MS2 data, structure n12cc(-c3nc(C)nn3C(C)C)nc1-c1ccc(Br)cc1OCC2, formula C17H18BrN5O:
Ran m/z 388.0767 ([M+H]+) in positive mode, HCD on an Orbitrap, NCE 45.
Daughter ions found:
major, >30%	346.029 [C14H13BrN5O+]
moderate, 5-30%	266.103 [C14H12N5O+], 291.012, 238.108 [C13H12N5+]
minor, <5%	318.024, 57.044, 267.111 [C14H13N5O+]
